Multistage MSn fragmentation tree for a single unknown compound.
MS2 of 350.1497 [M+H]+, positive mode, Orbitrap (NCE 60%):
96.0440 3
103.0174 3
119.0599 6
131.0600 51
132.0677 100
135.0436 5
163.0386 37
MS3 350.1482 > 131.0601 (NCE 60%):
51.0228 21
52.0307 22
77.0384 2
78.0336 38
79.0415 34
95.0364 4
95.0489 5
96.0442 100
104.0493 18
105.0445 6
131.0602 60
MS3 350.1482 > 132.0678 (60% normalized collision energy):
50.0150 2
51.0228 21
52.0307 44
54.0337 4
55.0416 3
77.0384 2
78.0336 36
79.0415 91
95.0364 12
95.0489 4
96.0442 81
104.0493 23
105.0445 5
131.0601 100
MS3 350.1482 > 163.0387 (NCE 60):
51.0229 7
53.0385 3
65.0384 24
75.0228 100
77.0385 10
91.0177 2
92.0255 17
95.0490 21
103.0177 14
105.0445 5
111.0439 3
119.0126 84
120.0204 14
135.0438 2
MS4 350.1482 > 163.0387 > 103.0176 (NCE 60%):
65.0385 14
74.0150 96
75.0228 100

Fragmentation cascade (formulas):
C20H20N3O3+ -(C12H13NO3)-> C8H7N2+
C20H20N3O3+ -(C12H12NO3)-> C8H8N2+
C20H20N3O3+ -(C11H13N3)-> C9H7O3+ -(C2H4O2)-> C7H3O+
Which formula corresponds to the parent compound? C20H19N3O3. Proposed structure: COC(=O)c1ccc(C(=O)N(Cc2cnc3ccccn23)C2CC2)cc1.
